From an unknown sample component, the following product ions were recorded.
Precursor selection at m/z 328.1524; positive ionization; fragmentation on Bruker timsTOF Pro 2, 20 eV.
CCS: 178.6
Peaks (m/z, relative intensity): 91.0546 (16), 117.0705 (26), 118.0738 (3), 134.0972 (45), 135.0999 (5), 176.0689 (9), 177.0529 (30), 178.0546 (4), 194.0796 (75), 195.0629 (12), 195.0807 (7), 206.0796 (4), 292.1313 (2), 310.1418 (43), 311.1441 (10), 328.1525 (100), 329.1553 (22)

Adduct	[M+H]+
Formula	C15H17N7O2
Smiles	Cc1nc(C(=O)NC(CO)Cc2ccccc2)nn1-c1nnc[nH]1
Name	N-(1-hydroxy-3-phenylpropan-2-yl)-5-methyl-1-(4H-1,2,4-triazol-3-yl)-1H-1,2,4-triazole-3-carboxamide
